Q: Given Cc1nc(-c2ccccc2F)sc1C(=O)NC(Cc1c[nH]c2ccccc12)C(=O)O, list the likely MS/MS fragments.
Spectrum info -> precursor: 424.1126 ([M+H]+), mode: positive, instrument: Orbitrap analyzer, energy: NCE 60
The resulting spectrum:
abundant, > 30 %	70.995 139.001 185.071 192.028 194.044 220.023
less abundant, 5–30 %	122.040 193.036
